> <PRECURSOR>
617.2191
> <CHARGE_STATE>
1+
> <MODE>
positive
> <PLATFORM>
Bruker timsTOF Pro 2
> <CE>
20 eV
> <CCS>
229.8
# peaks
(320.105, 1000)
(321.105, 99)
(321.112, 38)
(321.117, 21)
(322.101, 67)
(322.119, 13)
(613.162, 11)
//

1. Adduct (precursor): [2M+Na]+
2. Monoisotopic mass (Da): 297.1147
3. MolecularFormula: C13H19N3O3S
